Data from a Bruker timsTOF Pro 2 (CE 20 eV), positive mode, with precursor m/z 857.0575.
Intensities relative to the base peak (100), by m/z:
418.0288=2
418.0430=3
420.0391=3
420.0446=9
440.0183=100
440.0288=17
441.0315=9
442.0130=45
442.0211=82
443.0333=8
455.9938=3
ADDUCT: [2M+Na]+
NEUTRAL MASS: 417.0324
FORMULA: C18H16BrN3O4
